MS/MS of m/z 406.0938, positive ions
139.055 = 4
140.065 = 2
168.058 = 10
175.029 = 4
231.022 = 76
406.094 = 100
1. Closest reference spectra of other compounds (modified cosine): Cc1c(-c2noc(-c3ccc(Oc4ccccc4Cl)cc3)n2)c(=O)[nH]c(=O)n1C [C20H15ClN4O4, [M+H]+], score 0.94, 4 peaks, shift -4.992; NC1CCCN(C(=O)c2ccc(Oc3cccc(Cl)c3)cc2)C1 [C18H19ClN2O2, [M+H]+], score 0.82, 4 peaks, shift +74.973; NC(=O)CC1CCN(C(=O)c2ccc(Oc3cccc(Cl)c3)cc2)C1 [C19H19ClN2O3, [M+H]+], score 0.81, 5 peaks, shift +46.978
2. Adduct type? [M+Na]+
3. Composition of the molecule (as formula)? C20H18ClN3O3
4. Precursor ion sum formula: C20H18ClN3NaO3+
5. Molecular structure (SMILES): O=C(c1ccc(Oc2cccc(Cl)c2)cc1)N1CCCCC1c1ncon1
6. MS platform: Bruker timsTOF Pro 2
7. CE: 20/40/60 eV combined
8. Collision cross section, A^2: 208.3
